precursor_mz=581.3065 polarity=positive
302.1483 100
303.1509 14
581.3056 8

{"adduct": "[2M+Na]+", "formula": "C14H21N3O3", "fragments": "302.1483 C14H21N3NaO3+", "instrument": "Bruker timsTOF Pro 2", "collision_energy": "20 eV", "ccs": "252.7"}
